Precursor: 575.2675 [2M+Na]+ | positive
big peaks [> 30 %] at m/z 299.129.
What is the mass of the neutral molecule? 276.1386. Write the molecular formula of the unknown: C14H17FN4O. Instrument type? Bruker timsTOF Pro 2. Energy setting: stepped 20/40/60 eV. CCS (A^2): 245.5.
